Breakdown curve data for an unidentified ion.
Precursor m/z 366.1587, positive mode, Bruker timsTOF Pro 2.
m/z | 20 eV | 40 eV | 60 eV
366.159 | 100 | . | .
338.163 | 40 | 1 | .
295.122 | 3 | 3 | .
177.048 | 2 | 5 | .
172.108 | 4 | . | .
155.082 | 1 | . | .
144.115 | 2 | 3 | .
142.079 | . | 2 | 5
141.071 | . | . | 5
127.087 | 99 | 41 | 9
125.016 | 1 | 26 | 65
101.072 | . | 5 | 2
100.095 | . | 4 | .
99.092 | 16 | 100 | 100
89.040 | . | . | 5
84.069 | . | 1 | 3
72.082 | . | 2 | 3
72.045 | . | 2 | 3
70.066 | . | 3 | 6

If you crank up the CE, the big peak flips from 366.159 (C18H25ClN3O3+) to 99.092 (C5H11N2+).
- What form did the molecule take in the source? [M+H]+
- Key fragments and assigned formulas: 338.163 C17H25ClN3O2+, 127.087 C6H11N2O+, 125.016 C7H6Cl+, 99.092 C5H11N2+
- Which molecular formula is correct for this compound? C18H24ClN3O3
- Write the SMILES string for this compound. c1cc(Cl)ccc1CC1(NC(=O)CN2CCN(C)C(=O)C2)CCOC1
